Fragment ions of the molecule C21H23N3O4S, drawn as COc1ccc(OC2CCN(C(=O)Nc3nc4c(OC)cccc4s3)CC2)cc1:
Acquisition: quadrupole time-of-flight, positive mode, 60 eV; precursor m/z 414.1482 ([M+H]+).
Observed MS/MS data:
191.9994 / 100, 207.0231 / 51, 150.0686 / 25, 137.0605 / 14, 163.0762 / 13, 77.0399 / 13, 123.0450 / 13, 109.0659 / 12
CCS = 208.6
